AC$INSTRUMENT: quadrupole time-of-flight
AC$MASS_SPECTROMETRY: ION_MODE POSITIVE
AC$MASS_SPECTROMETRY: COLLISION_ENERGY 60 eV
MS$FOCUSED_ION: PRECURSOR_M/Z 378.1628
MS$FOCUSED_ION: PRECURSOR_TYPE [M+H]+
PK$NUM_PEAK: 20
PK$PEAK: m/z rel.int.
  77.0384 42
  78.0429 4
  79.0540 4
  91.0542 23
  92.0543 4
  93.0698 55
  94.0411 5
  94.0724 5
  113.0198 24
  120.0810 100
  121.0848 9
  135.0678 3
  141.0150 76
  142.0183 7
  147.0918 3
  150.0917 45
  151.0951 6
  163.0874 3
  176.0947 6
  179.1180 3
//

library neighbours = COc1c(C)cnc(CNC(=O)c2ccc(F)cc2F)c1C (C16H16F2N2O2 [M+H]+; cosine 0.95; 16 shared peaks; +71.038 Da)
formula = C19H21F2N3O3
smiles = N(CC(=O)N(C)Cc1ncc(C)c(OC)c1C)C(=O)c1cc(F)cc(F)c1
